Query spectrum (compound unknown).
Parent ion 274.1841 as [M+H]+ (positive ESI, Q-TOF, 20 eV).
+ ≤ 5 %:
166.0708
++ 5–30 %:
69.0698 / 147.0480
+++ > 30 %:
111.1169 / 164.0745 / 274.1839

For [M+H]+ the neutral molecule weighs 274.1841 - 1.0073 = 273.1768.
Within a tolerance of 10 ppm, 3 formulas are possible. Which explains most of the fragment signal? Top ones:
C12H21F2N5 +1.2 ppm, 97%
C14H27NO2S +2.1 ppm, 97%
C9H22F3N5O -3.0 ppm, 0%
Fragment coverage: C14H27NO2S equals C12H21F2N5. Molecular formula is C14H27NO2S (+2.1 ppm, RDBE 2).
Annotated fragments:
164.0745 C6H14NO2S+, loss of C8H14
147.0480 C6H11O2S+, loss of C8H17N
111.1169 C8H15+, loss of C6H13NO2S
69.0698 C5H9+, loss of C9H19NO2S
Product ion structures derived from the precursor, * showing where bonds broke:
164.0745 *NCC1CCS(=O)(=O)CC1
147.0480 *CC1CCS(=O)(=O)CC1
111.1169 *C1CCCCC1CC
69.0698 *CCC(*)CC
This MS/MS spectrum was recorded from CCC1CCCCC1NCC1CCS(=O)(=O)CC1, which has the formula C14H27NO2S.
